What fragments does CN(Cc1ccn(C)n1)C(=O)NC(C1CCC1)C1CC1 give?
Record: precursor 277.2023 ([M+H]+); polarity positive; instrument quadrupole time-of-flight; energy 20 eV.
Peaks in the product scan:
67.055: 5 = C5H7+
81.070: 3 = C6H9+
83.061: 7 = C4H7N2+
87.056: 2 = C3H7N2O+
95.061: 70 = C5H7N2+
109.101: 9 = C8H13+
126.103: 69 = C6H12N3+
152.083: 2 = C7H10N3O+
169.108: 6 = C7H13N4O+
220.181: 2
277.203: 100 = C15H25N4O+
